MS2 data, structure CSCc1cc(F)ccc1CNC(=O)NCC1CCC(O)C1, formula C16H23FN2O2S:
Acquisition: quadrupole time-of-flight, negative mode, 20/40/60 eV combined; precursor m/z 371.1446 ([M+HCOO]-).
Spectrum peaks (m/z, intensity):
136.056 19 C8H7FN-
140.071 24 C7H10NO2-
184.068 3
277.136 24 C15H18FN2O2-
325.141 100 C16H22FN2O2S-
371.144 27
